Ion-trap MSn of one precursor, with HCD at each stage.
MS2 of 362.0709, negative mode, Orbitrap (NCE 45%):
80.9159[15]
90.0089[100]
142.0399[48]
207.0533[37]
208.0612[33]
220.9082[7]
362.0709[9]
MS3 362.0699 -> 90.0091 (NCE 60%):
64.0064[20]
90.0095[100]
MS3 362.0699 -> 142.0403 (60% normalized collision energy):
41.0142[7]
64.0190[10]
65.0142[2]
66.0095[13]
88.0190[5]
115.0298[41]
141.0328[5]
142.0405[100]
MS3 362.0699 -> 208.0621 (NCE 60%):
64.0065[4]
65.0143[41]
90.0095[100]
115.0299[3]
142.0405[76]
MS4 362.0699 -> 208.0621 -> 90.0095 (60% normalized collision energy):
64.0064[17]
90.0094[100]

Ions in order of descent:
C18H12N5O2S- -(C7H6O2S)-> C11H6N5-
1. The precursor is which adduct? [M-H]-
2. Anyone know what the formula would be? C18H13N5O2S
3. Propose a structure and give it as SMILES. Cc1ccccc1S(=O)(=O)Nc1nc2nc3ccccc3n2cc1C#N
4. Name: N-(3-cyanopyrimido[1,2-a]benzimidazol-2-yl)-2-methylbenzenesulfonamide
